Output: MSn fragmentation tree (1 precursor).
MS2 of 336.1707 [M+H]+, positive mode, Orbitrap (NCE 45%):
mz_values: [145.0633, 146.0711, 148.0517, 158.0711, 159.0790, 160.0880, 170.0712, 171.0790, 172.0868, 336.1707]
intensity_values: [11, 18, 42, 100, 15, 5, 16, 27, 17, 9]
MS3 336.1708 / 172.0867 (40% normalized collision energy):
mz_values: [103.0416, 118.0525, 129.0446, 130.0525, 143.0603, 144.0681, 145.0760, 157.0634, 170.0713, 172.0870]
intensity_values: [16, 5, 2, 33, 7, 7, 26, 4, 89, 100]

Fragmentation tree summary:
C20H22N3O2+, minus C10H12O2 gives C10H10N3+
FORMULA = C20H21N3O2
SMILES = c1(C2CCN(c3ncnc4ccccc34)C2)cccc(OC)c1OC
